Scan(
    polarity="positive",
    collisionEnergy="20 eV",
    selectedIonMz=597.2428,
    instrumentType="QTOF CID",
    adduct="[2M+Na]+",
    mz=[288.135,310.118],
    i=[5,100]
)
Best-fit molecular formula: C15H17N3O3
